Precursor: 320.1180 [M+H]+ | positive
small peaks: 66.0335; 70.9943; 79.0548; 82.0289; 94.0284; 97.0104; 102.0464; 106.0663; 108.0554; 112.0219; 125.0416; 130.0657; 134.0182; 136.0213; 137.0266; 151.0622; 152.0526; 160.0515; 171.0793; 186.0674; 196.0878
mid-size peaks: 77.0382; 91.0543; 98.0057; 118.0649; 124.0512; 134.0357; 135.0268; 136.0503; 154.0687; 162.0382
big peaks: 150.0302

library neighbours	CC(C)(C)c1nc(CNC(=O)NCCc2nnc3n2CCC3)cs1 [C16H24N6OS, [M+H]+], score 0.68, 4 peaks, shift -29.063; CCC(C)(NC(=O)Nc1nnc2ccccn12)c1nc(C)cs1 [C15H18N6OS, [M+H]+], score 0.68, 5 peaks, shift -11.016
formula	C14H17N5O2S
fragments	154.0687 C8H12NS+, 150.0302 C6H4N3O2+, 124.0512 C5H6N3O+
name	N-(4-carbamoyl-1-methyl-1H-pyrazol-3-yl)-4-cyclopentyl-1,3-thiazole-5-carboxamide
smiles	Cn1cc(C(N)=O)c(NC(=O)c2scnc2C2CCCC2)n1
instrument	Bruker timsTOF Pro 2
collision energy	60 eV
ccs	174.9
